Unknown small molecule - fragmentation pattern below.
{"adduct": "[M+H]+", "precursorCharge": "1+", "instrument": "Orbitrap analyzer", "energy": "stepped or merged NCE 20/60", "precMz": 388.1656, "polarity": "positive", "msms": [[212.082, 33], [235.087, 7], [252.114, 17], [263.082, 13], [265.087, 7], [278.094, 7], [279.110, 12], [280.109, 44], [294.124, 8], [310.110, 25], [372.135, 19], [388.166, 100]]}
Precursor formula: C23H22N3O3+
Product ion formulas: 372.135 C22H18N3O3+, 310.110 C21H14N2O+, 294.124 C17H16N3O2+, 280.109 C16H14N3O2+, 278.094 C16H12N3O2+, 263.082 C16H11N2O2+, 252.114 C15H14N3O+
Determine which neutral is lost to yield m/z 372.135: CH4
What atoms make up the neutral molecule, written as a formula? C23H21N3O3
Which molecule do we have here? APS-2-79
Propose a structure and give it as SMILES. COc1cc2ncnc(Nc3ccc(Oc4ccccc4)cc3C)c2cc1OC
